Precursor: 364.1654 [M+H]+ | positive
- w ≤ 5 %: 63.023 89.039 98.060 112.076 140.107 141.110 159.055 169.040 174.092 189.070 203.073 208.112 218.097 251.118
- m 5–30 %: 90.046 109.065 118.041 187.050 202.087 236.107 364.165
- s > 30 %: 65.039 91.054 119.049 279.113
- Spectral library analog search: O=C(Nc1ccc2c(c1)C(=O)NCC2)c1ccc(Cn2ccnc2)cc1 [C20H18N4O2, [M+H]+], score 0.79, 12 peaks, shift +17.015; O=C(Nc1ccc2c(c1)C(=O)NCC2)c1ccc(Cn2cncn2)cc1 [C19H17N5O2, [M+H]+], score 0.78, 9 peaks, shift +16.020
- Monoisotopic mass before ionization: 363.1583
- Write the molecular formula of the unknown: C21H21N3O3
- Predicted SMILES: O=C(Nc1ccc2c(c1)C(=O)NCC2)c1ccc(CN2CCCC2=O)cc1
- MS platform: Orbitrap ID-X, MSn scans merged into one pseudo-MS2
- CE: stepped or merged NCE 20/30/40/60
